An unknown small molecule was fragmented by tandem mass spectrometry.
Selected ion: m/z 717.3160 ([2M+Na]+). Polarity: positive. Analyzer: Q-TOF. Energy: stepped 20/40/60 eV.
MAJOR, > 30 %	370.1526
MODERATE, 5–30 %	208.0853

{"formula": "C21H21N3O2", "rdbe": "13", "smiles": "c1(C(=O)N(C)c2ccc(-c3ccccc3)nn2)ccccc1OC(C)C"}
